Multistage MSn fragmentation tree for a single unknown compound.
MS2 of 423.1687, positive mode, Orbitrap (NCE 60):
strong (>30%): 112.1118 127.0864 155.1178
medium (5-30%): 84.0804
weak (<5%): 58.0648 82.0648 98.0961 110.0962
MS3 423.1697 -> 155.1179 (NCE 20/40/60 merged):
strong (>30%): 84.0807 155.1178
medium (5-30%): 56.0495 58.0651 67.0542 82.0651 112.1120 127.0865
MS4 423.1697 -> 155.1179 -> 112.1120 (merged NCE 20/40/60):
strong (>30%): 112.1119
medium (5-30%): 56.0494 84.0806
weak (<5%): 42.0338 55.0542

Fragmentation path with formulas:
C19H27N4O5S+ -(C11H12N2O4S)-> C8H15N2O+ -(CHNO)-> C7H14N+
Name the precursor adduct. [M+H]+
Proposed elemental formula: C19H26N4O5S
Name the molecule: N-[(1-ETHYLPYRROLIDIN-2-YL)METHYL]-3-[2-(4-METHOXYBENZENESULFONYL)ETHYL]-1,2,4-OXADIAZOLE-5-CARBOXAMIDE
Tentative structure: CCN1CCCC1CNC(=O)c1nc(CCS(=O)(=O)c2ccc(OC)cc2)no1
